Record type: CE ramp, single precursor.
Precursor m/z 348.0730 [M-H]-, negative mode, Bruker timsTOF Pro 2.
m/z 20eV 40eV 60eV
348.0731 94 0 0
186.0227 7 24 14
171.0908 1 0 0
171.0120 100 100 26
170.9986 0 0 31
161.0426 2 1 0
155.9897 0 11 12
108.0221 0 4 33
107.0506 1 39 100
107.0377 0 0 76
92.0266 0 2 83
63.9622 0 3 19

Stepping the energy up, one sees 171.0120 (C7H7O3S-) lose its lead to 107.0506 (C7H7O-).
1. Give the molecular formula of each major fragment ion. 186.0227 C7H8NO3S-; 171.0120 C7H7O3S-; 108.0221 C6H4O2-; 107.0506 C7H7O-; 107.0377 C6H5NO-; 92.0266 C6H4O-; 63.9622 O2S-
2. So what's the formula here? C14H17F2NO5S
3. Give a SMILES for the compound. c1(S(=O)(=O)NC2(C(=O)O)CCC(F)(F)CC2)ccc(OC)cc1
